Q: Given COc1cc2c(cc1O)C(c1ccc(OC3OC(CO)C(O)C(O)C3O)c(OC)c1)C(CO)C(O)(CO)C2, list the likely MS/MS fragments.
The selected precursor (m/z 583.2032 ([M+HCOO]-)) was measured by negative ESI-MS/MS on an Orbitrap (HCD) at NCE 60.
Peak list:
Abundant (over 30%): [189.0552 [C11H9O3-]; 203.0708 [C12H11O3-]; 241.0496; 256.0728 [C15H12O4-]; 257.0806 [C15H13O4-]; 312.0983 [C18H16O5-]; 345.0955 [C18H17O7-]; 360.1187 [C19H20O7-]]
